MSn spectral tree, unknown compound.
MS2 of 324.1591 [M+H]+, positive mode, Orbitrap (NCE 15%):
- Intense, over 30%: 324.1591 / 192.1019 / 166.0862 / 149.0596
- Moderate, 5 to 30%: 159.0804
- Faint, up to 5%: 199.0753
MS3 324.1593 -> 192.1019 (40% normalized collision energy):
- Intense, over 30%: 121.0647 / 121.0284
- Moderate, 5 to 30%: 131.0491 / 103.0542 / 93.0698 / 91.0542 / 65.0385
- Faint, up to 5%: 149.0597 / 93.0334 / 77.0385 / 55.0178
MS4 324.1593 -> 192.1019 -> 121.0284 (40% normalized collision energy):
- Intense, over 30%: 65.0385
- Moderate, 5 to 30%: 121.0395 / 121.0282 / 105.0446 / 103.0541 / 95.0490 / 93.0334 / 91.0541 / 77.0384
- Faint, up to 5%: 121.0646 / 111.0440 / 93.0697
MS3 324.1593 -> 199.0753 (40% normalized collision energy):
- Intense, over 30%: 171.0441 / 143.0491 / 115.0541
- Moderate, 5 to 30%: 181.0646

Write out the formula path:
C20H22NO3+ -(C9H8O)-> C11H14NO2+ -(C4H9N)-> C7H5O2+
Q: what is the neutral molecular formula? C20H21NO3
Compound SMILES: CCOc1ccccc1C(=O)NC(C)Cc1cc2ccccc2o1
